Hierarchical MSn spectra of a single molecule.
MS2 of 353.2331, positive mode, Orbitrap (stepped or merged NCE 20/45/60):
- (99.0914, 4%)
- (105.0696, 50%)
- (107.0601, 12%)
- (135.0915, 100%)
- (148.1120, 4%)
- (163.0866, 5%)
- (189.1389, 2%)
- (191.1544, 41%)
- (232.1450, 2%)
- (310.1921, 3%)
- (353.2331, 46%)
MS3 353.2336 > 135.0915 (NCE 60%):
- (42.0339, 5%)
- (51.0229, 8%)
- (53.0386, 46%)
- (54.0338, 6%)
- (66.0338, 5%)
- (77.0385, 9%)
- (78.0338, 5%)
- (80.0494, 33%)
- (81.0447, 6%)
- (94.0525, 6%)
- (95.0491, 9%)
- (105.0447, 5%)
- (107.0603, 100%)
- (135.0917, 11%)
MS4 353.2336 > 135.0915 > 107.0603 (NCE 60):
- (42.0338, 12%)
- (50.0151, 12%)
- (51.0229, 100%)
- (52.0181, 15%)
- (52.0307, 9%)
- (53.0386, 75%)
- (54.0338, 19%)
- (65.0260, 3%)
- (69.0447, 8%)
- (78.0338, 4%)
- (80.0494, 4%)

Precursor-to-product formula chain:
C21H29N4O+ -(C13H18N2O)-> C8H11N2+ -(C2H4)-> C6H7N2+
Name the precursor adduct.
[M+H]+
What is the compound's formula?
C21H28N4O
Annotated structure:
O=C(Cc1cnn2c1CCCC2)N1CCN(CCc2ccccc2)CC1
Structure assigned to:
1-[4-(2-phenylethyl)piperazin-1-yl]-2-{4H,5H,6H,7H-pyrazolo[1,5-a]pyridin-3-yl}ethan-1-one
